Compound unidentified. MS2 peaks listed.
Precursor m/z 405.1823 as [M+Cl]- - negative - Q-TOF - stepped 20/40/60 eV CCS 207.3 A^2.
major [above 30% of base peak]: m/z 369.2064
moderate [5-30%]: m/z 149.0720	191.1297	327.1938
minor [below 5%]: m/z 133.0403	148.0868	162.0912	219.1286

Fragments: 369.2064 C19H25N6O2-; 327.1938 C17H23N6O-; 191.1297 C10H15N4-; 149.0720 C8H9N2O-
Formula: C19H26N6O2
Rdbe: 10
Groups: amide; tertiary amine; benzene ring; piperidine
Smiles: CCc1nc(C2CCN(CC(=O)Nc3ccc(NC(C)=O)cc3)CC2)n[nH]1
Name: N-(4-acetamidophenyl)-2-[4-(5-ethyl-1H-1,2,4-triazol-3-yl)piperidin-1-yl]acetamide
